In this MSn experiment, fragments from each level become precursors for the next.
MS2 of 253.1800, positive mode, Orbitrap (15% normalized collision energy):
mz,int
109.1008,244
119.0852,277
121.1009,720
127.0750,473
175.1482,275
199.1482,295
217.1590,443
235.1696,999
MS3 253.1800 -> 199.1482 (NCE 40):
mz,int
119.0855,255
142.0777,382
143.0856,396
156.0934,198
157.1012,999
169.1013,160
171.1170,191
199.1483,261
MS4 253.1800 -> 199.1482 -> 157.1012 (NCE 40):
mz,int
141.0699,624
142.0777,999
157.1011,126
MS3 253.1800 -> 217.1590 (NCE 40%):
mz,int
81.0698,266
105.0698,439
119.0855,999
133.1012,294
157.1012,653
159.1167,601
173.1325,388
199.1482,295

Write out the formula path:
C15H25O3+ -(H6O3)-> C15H19+ -(C3H6)-> C12H13+
C15H25O3+ -(H4O2)-> C15H21O+
1. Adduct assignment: [M+H]+
2. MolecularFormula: C15H24O3
3. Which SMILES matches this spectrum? C=C(C=CC(CCC(=O)O)C(C)C)CCC(C)=O
